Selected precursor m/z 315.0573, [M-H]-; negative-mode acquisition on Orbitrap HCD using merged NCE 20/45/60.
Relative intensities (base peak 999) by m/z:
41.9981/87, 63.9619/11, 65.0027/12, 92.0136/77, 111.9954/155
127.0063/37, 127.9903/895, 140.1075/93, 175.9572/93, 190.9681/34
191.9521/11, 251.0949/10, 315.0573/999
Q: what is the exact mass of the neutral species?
316.0648
Fragment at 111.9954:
C5H3ClN-
Which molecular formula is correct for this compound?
C13H17ClN2O3S
What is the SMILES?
CC1(C)CCCC1C(=O)NS(=O)(=O)c1cncc(Cl)c1
